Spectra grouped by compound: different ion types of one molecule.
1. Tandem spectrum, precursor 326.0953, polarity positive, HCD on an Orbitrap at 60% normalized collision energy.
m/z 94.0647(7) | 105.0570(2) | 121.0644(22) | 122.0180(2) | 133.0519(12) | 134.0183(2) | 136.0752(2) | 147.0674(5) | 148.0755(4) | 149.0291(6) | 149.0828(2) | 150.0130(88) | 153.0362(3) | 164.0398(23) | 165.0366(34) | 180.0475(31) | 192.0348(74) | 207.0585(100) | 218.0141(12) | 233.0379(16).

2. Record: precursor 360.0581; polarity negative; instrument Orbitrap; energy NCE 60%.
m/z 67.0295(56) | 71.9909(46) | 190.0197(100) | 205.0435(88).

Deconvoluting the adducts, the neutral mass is 325.0880 from 326.0953 as [M+H]+, 325.0887 from 360.0581 as [M+Cl]-.
Formula	C17H15N3O2S
Fragments	from the [M+H]+ precursor, 233.0379 C11H9N2O2S+, 218.0141 C10H6N2O2S+, 207.0585 C10H11N2OS+, 192.0348 C9H8N2OS+, 164.0398 C8H8N2S+
Smiles	COc1ccc(-c2csc(NC(=O)Nc3ccccc3)n2)cc1
Name	1-(4-(4-methoxyphenyl)thiazol-2-yl)-3-phenylurea
